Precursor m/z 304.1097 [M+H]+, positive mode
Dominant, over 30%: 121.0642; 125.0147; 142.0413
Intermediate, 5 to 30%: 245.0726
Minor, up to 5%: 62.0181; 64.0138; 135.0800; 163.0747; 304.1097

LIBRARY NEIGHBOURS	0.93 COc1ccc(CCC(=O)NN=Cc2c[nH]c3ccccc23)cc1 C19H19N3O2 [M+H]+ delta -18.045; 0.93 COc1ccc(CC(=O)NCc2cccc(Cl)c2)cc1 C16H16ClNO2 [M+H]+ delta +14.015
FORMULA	C17H18ClNO2
FRAGMENTS	142.0413 C7H9ClN+; 125.0147 C7H6Cl+; 121.0642 C8H9O+
DIAGNOSTIC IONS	125.0147 = chlorobenzyl, 121.0642 = methoxybenzyl
GROUPS	amide; methoxy; benzene ring; aryl chloride
SMILES	COc1ccc(CCC(=O)NCc2ccccc2Cl)cc1
INSTRUMENT	Orbitrap ID-X
COLLISION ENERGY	NCE 30%
